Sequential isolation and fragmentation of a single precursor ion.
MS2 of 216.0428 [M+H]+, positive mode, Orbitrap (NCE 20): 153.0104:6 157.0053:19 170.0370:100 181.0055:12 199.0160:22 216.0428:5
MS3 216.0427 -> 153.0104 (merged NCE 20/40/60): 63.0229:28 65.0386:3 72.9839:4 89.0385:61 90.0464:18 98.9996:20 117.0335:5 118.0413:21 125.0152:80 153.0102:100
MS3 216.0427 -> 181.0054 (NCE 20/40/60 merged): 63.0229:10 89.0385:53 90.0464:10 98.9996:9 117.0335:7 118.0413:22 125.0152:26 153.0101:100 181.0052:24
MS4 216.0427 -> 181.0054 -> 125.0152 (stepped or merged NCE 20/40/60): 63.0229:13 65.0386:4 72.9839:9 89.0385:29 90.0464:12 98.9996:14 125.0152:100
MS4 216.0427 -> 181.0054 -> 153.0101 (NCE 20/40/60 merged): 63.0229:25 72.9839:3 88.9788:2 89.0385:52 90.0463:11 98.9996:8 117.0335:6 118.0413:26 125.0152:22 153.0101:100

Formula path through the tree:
C9H11ClNO3+ -(CH5NO2)-> C8H6ClO+
C9H11ClNO3+ -(H5NO)-> C9H6ClO2+ -(C2O2)-> C7H6Cl+
C9H11ClNO3+ -(H5NO)-> C9H6ClO2+ -(CO)-> C8H6ClO+
formula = C9H10ClNO3
smiles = NC(Cc1ccc(O)c(Cl)c1)C(=O)O
name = 3-Chloro-L-tyrosine
reported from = Homo sapiens
